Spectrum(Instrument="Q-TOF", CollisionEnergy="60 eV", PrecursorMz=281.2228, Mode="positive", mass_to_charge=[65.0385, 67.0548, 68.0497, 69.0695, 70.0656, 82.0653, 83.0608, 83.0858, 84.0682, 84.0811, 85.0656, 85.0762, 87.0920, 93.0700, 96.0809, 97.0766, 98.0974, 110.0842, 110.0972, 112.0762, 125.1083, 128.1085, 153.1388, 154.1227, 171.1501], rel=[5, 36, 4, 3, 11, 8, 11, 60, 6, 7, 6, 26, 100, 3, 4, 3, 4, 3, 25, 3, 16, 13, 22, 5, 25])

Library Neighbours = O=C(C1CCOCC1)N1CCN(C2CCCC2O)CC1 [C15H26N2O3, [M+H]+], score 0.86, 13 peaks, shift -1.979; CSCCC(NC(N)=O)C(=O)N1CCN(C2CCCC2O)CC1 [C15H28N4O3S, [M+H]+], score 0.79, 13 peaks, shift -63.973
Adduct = [M+H]+
Formula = C16H28N2O2
Fragments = 171.1501 C9H19N2O+, 153.1388 C9H17N2+, 125.1083 C7H13N2+, 110.0972 C7H12N+, 87.0920 C4H11N2+, 85.0762 C4H9N2+, 83.0858 C6H11+, 67.0548 C5H7+
Rdbe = 4
Groups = amide; alcohol; tertiary amine; piperazine
Smiles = O=C(CC1CCCC1)N1CCN(C2CCCC2O)CC1
